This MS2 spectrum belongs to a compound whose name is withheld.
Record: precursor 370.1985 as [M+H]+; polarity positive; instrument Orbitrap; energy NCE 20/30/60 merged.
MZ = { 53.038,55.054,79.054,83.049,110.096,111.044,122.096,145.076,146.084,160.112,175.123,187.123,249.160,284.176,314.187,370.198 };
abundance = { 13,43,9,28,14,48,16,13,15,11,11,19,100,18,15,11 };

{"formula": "C18H23N7O2", "groups": "amide, aniline nitrogen, pyrrolidine", "smiles": "O=C(NCC12CCCC1CN(c1ccc3nnnn3n1)C2)C1=CCOCC1"}
